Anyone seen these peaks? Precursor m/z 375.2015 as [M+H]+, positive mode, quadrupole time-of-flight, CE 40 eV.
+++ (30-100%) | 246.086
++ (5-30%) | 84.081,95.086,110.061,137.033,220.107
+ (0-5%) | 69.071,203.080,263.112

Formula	C17H25F3N4O2
Smiles	CC1(C)CC(NC(=O)N2CCC(n3ccc(C(F)(F)F)n3)CC2)CCO1
